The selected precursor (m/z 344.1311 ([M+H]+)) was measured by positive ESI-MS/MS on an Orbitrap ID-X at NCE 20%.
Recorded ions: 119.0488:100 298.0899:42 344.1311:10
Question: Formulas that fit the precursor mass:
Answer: C19H21NO3S (-1.1 ppm), C20H14FN5 (+1.5 ppm), C11H23ClFN5O2S (-2.0 ppm), C12H24ClFN3O3P (+3.0 ppm), C11H20ClF6N3 (-3.4 ppm); 29 CHNOPSFCl formulas within 5 ppm
Question: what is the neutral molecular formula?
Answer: C19H21NO3S
Question: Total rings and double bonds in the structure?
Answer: 10
Question: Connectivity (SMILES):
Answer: CCOC(=O)c1c(NC(=O)c2cccc(C)c2)sc2c1CCCC2
